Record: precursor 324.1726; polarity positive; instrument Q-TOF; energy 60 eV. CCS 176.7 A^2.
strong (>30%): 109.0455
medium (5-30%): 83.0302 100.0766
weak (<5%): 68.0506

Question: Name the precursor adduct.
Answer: [M+H]+
Question: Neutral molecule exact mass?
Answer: 323.1645
Question: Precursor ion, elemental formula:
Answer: C16H23FN3O3+
Question: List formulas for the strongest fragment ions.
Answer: 109.0455 C7H6F+, 100.0766 C5H10NO+
Question: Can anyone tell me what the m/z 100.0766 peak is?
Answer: C5H10NO+
Question: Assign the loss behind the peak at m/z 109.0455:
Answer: C9H17N3O3
Question: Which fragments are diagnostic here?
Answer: 109.0455 = fluorobenzyl
Question: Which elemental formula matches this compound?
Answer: C16H22FN3O3
Question: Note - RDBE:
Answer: 7
Question: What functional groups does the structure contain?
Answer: amide, methoxy, tertiary amine, benzene ring, pyrrolidine, aryl fluoride
Question: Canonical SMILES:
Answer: COC1CC(C(N)=O)N(CC(=O)N(C)Cc2ccc(F)cc2)C1
